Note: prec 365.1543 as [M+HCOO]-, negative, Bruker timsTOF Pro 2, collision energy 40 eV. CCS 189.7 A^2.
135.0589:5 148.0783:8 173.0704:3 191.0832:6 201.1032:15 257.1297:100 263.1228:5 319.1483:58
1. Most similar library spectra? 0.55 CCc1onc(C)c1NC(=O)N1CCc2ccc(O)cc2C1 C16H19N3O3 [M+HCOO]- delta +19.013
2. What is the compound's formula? C17H24N2O2S
3. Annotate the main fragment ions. 319.1483 C17H23N2O2S-; 263.1228 C14H19N2OS-; 257.1297 C15H17N2O2-; 201.1032 C12H13N2O-; 191.0832 C10H11N2O2-; 148.0783 C9H10NO-
4. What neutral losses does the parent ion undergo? CH2O2 (formic acid from the adduct) to 319.1483
5. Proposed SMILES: CCSC1CCCC1NC(=O)c1cccc(NC(=O)CC)c1
